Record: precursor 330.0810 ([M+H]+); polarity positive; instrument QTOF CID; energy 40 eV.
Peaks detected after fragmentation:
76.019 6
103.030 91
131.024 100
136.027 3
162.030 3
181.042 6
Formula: C15H9F2N5O2
Smiles: N#Cc1cc(-c2nc(-c3cccnc3OCC(F)F)no2)ccn1
